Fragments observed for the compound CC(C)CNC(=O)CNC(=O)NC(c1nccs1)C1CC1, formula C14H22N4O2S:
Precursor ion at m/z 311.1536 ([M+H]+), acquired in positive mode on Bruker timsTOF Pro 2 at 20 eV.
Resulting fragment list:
Ion m/z: 74.096; 131.118; 136.022; 138.038; 140.033; 155.064; 181.043; 238.065
I(rel): 0.03; 0.52; 0.04; 1.00; 0.06; 0.08; 0.20; 0.04
